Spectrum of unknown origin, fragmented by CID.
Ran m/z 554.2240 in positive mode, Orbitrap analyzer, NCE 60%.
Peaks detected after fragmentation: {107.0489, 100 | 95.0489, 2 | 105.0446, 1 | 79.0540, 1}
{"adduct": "[M+NH4]+", "neutral_mass": "536.1894", "precursor_ion": "C26H36NO12+", "fragments": "107.0489 C7H7O+", "diagnostic_ions": "107.0489 = hydroxybenzyl", "formula": "C26H32O12", "rdbe": "11", "class": "Organic oxygen compounds > Organooxygen compounds > Carbohydrates and carbohydrate conjugates", "groups": "ester; phenol; alcohol; glycoside; benzene ring", "smiles": "c1cc(COC(=O)C(O)(Cc2ccc(O)cc2)C(C)OC(C)=O)ccc1OC1OC(CO)C(O)C(O)C1O"}
